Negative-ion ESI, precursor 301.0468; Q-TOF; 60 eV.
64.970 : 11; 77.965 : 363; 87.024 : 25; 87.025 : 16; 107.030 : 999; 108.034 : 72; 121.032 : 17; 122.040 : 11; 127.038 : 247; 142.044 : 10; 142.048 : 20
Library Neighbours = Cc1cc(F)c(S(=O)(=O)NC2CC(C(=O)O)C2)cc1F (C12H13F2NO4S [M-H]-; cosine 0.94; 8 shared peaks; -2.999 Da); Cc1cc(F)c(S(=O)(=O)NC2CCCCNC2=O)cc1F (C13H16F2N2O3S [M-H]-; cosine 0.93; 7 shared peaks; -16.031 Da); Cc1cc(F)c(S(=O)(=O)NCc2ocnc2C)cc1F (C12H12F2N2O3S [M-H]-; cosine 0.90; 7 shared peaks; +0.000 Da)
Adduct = [M-H]-
Formula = C12H12F2N2O3S
Fragments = 127.038 C7H5F2-, 107.030 C7H4F-, 77.965 NO2S-
Name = 2,5-difluoro-4-methyl-N-[(3-methyl-1,2-oxazol-5-yl)methyl]benzene-1-sulfonamide
Smiles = o1nc(C)cc1CNS(=O)(=O)c1cc(F)c(C)cc1F
